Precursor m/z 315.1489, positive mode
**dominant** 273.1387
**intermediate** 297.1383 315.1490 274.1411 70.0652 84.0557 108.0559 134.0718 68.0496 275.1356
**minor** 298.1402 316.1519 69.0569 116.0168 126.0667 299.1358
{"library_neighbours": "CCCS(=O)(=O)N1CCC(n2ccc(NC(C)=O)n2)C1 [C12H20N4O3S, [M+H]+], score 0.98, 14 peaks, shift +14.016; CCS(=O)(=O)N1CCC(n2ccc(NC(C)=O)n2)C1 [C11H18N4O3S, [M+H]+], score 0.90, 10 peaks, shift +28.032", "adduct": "[M+H]+", "formula": "C13H22N4O3S", "precursor_ion": "C13H23N4O3S+", "smiles": "O=C(C)Nc1ccn(C2CCN(S(=O)(=O)CCCC)C2)n1", "name": "N-{1-[1-(butane-1-sulfonyl)pyrrolidin-3-yl]-1H-pyrazol-3-yl}acetamide", "instrument": "Bruker timsTOF Pro 2", "collision_energy": "20/40/60 eV combined", "ccs": "171.2"}
